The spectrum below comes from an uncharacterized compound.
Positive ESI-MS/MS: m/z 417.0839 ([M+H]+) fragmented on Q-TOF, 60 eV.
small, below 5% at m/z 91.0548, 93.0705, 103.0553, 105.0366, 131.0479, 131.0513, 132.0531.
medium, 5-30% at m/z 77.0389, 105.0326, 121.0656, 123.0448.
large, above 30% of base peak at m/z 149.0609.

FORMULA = C18H16ClF3N2O4
GROUPS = amide, benzene ring, pyridine, trifluoromethyl, aryl chloride
SMILES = CN(Cc1ccc2c(c1)OCCO2)C(=O)Cn1cc(C(F)(F)F)cc(Cl)c1=O
